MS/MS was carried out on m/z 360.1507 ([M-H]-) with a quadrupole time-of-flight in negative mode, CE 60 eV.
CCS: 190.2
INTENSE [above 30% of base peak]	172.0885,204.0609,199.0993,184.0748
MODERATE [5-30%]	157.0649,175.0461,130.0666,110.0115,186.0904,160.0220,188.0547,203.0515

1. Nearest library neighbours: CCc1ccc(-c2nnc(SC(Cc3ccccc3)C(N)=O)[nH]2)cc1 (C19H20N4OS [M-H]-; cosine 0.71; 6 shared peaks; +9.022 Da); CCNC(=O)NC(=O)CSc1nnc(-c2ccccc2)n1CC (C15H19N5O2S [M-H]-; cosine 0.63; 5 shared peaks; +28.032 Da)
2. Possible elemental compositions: C14H30ClFNO4P (-1.5 ppm), C17H23N5O2S (+2.0 ppm), C21H25ClFNO (-8.0 ppm), C14H24ClF4N3O (+9.9 ppm); 68 CHNOPSFCl formulas within 10 ppm
3. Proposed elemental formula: C17H23N5O2S
4. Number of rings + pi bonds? 9
5. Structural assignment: CCc1ccc(-c2nc(SCC(=O)NCC(=O)NC(C)C)n[nH]2)cc1
